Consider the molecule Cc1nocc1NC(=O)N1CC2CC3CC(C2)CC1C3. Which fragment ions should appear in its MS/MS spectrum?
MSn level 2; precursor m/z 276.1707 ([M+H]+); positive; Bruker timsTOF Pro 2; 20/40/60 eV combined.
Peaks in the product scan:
276.1717	999	C15H22N3O2+
178.1231	704	C11H16NO+
150.1281	147	C10H16N+
135.1172	529	C10H15+
107.0860	128	C8H11+
93.0704	212	C7H9+
79.0549	135	C6H7+
77.0392	111
